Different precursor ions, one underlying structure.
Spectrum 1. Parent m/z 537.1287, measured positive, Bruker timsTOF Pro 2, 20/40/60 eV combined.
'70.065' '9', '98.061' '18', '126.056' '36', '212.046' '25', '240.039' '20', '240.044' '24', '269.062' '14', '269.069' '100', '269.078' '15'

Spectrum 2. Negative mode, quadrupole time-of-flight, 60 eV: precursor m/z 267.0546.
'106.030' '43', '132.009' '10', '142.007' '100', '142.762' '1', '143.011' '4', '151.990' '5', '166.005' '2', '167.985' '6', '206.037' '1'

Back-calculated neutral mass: 268.0607 from 537.1287 as [2M+H]+; 268.0619 from 267.0546 as [M-H]-.
1. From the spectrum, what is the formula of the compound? C12H13ClN2O3
2. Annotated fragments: from the [2M+H]+ precursor, 269.069 C12H14ClN2O3+; 126.056 C6H8NO2+; 98.061 C5H8NO+; 70.065 C4H8N+
3. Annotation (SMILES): O=C1CCC(C(=O)Nc2cc(Cl)ccc2O)CN1
4. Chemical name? N-(5-chloro-2-hydroxyphenyl)-6-oxopiperidine-3-carboxamide
